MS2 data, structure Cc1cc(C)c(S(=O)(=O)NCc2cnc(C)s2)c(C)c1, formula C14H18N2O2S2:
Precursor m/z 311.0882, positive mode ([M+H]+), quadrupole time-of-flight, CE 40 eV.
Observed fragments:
{"x": [86.007, 87.014, 91.055, 99.014, 100.022, 112.022, 113.020, 119.086, 127.033, 128.040, 311.089], "i": [17, 13, 2, 60, 36, 21, 26, 20, 100, 55, 4]}
Collision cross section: 174.2
